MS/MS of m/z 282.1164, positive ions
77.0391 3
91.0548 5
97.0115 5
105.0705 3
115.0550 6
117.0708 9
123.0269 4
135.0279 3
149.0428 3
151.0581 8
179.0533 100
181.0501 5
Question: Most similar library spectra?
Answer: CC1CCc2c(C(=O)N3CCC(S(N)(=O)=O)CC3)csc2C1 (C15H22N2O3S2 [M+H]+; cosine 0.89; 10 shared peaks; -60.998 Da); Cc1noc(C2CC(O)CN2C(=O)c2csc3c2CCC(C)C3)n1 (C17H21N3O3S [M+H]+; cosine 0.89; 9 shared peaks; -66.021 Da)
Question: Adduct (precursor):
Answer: [M+H]+
Question: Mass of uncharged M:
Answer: 281.1086
Question: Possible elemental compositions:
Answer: C14H19NO3S (+2.0 ppm), C12H21F2NS2 (+2.8 ppm), C15H12FN5 (+5.2 ppm); 19 CHNOPSFCl formulas within 10 ppm
Question: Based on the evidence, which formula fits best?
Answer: C14H19NO3S
Question: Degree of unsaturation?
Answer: 6
Question: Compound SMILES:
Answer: COC(=O)CCNC(=O)c1csc2c1CCC(C)C2
Question: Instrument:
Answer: Bruker timsTOF Pro 2
Question: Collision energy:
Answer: 20/40/60 eV combined
Question: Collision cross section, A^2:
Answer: 165.1
